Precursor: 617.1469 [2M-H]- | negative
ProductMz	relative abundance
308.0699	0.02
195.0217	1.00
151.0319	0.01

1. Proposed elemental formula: C15H16ClNO4
2. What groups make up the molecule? carboxylic acid; amide; benzene ring; morpholine; aryl chloride
3. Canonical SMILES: O=C(O)C1COCCN1C(=O)C1CC1c1cccc(Cl)c1
4. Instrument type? Bruker timsTOF Pro 2
5. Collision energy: 60 eV
6. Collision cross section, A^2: 234.6
